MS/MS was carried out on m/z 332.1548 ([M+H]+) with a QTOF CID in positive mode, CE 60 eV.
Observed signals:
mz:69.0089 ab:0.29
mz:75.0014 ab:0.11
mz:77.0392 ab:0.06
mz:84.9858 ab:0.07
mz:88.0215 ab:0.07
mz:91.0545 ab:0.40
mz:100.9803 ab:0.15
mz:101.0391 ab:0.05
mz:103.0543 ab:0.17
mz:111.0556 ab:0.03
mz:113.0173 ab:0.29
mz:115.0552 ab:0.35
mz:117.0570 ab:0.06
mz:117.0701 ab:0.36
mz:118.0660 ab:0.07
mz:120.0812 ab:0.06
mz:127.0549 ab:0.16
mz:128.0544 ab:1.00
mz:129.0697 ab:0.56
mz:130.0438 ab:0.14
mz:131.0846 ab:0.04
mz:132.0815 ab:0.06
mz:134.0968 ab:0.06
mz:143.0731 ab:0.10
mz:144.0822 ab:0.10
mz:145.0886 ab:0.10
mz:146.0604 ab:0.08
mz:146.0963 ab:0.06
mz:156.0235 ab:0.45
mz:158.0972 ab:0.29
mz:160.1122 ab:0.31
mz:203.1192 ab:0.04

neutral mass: 331.1467
precursor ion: C16H22N5OS+
fragments: 160.1122 C11H14N+; 156.0235 C5H6N3OS+; 129.0697 C10H9+; 117.0701 C9H9+; 115.0552 C9H7+; 113.0173 C4H5N2S+; 91.0545 C7H7+; 69.0089 C2HN2O+
diagnostic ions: 91.0545 = benzyl/tropylium
formula: C16H21N5OS
rdbe: 9
groups: tertiary amine, urea, benzene ring, pyrrolidine
smiles: CCc1nnc(NC(=O)NC2CCN(C)C2c2ccccc2)s1
